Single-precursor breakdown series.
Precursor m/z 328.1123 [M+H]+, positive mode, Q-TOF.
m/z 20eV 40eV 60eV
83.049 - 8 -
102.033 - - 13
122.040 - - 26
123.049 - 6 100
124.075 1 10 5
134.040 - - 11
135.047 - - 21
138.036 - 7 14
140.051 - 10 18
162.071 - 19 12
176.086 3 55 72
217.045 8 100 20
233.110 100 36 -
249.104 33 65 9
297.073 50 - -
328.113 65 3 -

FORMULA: C14H18FN3O3S
SMILES: CNS(=O)(=O)c1ccc(N2CCC3(CNC(=O)C3)C2)c(F)c1
